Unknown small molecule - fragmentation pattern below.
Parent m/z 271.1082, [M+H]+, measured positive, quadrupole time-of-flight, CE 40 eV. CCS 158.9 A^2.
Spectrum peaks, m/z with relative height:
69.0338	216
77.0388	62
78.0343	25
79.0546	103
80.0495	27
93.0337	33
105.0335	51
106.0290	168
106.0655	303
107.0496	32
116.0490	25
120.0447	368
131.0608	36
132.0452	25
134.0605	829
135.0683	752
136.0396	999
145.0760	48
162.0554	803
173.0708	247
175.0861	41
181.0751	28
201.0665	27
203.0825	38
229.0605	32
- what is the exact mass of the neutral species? 270.1004
- PRECURSOR_FORMULA: C15H15N2O3+
- Identify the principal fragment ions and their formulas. 162.0554 C9H8NO2+, 136.0396 C7H6NO2+, 135.0683 C8H9NO+, 134.0605 C8H8NO+, 120.0447 C7H6NO+
- Fragment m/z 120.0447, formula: C7H6NO+
- Loss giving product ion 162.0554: C6H7NO
- Are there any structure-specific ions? 77.0388 = phenyl
- MolecularFormula: C15H14N2O3
- Determine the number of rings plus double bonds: 10
- Which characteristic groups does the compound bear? amide, benzene ring
- Tentative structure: O=C(c1cc(C2CC2)on1)N1CCOc2ccccc21
